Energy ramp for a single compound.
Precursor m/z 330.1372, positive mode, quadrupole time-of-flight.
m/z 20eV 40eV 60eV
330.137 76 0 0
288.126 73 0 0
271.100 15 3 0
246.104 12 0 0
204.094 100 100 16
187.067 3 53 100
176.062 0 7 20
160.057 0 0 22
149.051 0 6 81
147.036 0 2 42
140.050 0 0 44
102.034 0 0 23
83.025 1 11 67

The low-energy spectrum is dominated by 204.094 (C11H11FN3+), the high-energy spectrum by 187.067 (C11H8FN2+).
Adduct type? [M+H]+. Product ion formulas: 288.126 C14H15FN5O+, 271.100 C14H12FN4O+, 246.104 C13H13FN3O+, 204.094 C11H11FN3+, 187.067 C11H8FN2+, 160.057 C10H7FN+, 149.051 C8H6FN2+, 147.036 C8H4FN2+. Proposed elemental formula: C16H16FN5O2. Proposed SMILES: CC(=O)NC1(c2nc(C)no2)CCN(c2ccc(C#N)cc2F)C1.
